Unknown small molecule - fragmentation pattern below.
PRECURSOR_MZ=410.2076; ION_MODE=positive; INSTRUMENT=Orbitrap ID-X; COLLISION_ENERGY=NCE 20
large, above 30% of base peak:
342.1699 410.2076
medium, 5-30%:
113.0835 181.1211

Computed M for [M+H]+: 410.2076 - 1.0073 = 409.2003
Only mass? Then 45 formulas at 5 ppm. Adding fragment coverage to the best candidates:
C23H27N3O4 +0.4 ppm, 100%
C16H27N9O2S -1.3 ppm, 100%
C13H25F2N9O4 +1.4 ppm, 100%
C15H31N5O6S +2.0 ppm, 100%
Equal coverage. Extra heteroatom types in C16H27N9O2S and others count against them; C23H27N3O4 stands (+0.4 ppm, RDBE 12).
Working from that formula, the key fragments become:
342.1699 C20H24NO4+, loss of C3H4N2
113.0835 C6H11NO+, loss of C17H17N2O3
Interpreted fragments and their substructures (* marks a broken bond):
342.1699 *CCCNC(=O)C(C)Oc1ccc2c3c(c(=O)oc2c1C)CCCC3
113.0835 *CCCNC(=O)C(*)C
With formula C23H27N3O4, the structure that explains the spectrum is Cc1c(OC(C)C(=O)NCCCn2ccnc2)ccc2c3c(c(=O)oc12)CCCC3.
Alternative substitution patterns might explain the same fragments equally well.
